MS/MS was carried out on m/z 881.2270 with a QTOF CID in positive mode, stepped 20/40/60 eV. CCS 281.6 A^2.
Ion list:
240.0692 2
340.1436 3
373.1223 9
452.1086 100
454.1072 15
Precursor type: [2M+Na]+. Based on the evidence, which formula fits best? C21H23N3O3S2. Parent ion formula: C42H46N6NaO6S4+. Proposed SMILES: CC(C)c1ccc(-c2csc(NC(=O)c3ccccc3N(C)S(C)(=O)=O)n2)cc1.
